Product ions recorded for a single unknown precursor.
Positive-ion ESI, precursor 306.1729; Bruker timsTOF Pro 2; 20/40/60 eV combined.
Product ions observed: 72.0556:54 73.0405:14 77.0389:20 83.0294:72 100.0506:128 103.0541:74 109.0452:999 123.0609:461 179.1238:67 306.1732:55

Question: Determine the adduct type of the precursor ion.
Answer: [M+H]+
Question: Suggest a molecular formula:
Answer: C15H20FN5O
Question: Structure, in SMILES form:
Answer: CC(C)(C)CC(NC(=O)Cn1cnnn1)c1ccc(F)cc1
